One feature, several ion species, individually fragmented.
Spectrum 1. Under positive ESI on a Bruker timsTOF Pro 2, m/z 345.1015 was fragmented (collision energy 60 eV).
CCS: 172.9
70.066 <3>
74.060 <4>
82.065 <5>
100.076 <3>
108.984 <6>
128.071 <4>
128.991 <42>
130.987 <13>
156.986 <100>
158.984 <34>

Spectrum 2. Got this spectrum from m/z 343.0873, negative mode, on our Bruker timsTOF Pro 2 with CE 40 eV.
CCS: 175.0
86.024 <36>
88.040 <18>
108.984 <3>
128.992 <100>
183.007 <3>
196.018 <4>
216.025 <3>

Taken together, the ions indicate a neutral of 344.0942 from 345.1015 as [M+H]+; 344.0946 from 343.0873 as [M-H]-.
Q: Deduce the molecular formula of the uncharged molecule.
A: C15H18ClFN2O4
Q: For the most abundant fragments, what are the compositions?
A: from the [M-H]- precursor, 128.992 C6H3ClF-, 108.984 C6H2Cl-, 88.040 C3H6NO2-, 86.024 C3H4NO2-
Q: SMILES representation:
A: CN(CC(=O)O)CC1CN(C(=O)c2ccc(Cl)cc2F)CCO1
